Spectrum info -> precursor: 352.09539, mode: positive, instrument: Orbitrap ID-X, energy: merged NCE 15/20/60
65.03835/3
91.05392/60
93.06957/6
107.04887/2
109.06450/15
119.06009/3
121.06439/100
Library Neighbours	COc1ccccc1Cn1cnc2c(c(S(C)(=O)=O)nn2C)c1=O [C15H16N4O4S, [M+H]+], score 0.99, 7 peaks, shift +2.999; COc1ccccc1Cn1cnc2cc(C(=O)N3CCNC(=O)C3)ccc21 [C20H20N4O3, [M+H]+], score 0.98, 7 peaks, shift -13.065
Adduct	[M+H]+
Candidate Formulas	C15H17N3O5S (-2.2 ppm), C16H18NO6P (+2.7 ppm), C15H14FN3O6 (+4.1 ppm); 51 CHNOPSFCl formulas within 5 ppm
Formula	C15H17N3O5S
Precursor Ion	C15H18N3O5S+
Diagnostic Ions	91.05392 = benzyl/tropylium
Smiles	c1n[nH]c(S(=O)(=O)N(Cc2ccccc2OC)C2CC2)c1C(=O)O
